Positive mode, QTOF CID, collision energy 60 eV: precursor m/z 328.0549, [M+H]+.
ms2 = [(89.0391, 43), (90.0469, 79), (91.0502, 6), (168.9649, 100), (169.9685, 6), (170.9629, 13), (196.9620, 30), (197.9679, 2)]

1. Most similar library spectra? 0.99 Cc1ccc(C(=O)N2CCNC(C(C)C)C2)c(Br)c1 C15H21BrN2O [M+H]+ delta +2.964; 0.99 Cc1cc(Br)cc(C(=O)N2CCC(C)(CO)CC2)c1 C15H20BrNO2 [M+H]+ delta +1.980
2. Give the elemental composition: C14H18BrNO3
3. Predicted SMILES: Cc1cc(Br)cc(C(=O)N2CC(CO)OCC2C)c1
